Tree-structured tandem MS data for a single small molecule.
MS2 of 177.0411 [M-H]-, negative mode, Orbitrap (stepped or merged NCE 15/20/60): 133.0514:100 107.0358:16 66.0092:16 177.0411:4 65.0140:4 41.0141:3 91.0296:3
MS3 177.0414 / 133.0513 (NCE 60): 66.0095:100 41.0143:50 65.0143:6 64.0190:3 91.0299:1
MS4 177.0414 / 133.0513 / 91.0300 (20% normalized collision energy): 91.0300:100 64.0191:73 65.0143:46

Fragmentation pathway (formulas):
C7H5N4O2-, minus CO2 gives C6H5N4-, minus CH2N2 gives C5H3N2-
Formula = C7H6N4O2
Smiles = Cc1nc2ncnn2cc1C(=O)O
